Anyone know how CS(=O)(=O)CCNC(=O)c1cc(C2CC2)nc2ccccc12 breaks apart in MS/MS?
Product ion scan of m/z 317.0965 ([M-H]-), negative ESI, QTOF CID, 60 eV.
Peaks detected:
{[166.0654, 3] [C12H8N-] [93.0020, 22] [C2H5O2S-] [78.9862, 61] [CH3O2S-] [77.9782, 21] [CH2O2S-] [63.9634, 100] [O2S-]}
CCS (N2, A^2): 179.3
